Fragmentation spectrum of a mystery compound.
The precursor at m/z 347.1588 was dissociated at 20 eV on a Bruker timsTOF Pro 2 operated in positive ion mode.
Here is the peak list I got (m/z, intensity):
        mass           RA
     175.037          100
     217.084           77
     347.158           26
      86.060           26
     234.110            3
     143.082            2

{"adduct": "[M+H]+", "neutral_mass": "346.1504", "formula": "C16H21F3N2O3", "groups": "amide, secondary amine, benzene ring, morpholine, trifluoromethyl", "smiles": "C1(C(=O)NCc2ccc(OC(C)C)cc2C(F)(F)F)COCCN1"}
